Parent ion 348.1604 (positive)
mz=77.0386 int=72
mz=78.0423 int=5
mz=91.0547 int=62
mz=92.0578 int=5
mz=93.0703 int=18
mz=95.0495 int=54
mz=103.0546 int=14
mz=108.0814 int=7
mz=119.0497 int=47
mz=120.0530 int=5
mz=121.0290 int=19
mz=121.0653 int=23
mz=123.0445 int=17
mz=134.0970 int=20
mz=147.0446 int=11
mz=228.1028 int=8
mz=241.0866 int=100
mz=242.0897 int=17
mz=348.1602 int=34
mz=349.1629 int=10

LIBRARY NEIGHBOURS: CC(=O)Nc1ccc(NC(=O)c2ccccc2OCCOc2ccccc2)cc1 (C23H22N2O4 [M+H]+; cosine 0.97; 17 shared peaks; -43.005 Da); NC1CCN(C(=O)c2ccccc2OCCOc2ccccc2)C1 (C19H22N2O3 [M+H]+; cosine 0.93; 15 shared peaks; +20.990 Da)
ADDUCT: [M+H]+
CANDIDATE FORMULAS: C22H21NO3 (+2.8 ppm), C14H22F5NO3 (+3.3 ppm), C10H27FN5O3PS (-7.2 ppm), C11H23F2N3O7 (+7.8 ppm); 56 CHNOPSFCl formulas within 10 ppm
FORMULA: C22H21NO3
FRAGMENTS: 241.0866 C15H13O3+, 119.0497 C8H7O+, 95.0495 C6H7O+, 91.0547 C7H7+, 77.0386 C6H5+
NAME: N-(2-methylphenyl)-2-(2-phenoxyethoxy)benzamide
SMILES: Cc1ccccc1NC(=O)c1ccccc1OCCOc1ccccc1
INSTRUMENT: Bruker timsTOF Pro 2
COLLISION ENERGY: 20/40/60 eV combined
CCS: 177.2
